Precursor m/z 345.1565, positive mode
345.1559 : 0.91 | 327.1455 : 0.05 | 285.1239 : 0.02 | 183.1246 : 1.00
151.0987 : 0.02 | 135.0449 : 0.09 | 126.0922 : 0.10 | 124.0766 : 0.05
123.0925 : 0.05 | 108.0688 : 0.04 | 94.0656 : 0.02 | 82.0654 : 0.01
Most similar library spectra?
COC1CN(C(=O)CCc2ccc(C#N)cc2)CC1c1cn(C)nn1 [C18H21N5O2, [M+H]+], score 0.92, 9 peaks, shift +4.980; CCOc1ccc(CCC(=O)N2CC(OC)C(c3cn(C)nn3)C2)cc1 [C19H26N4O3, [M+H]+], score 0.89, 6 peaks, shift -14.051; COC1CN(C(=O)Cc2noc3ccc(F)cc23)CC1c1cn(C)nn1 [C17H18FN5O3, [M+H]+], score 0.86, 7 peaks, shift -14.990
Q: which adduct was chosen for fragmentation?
[M+H]+
Molecular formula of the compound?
C17H20N4O4
Any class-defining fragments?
135.0449 = methylenedioxybenzyl or methoxybenzoyl
Please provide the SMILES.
COC1CN(C(=O)Cc2ccc3c(c2)OCO3)CC1c1cn(C)nn1
MS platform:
Bruker timsTOF Pro 2
Which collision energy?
20 eV
Collision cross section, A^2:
181.5
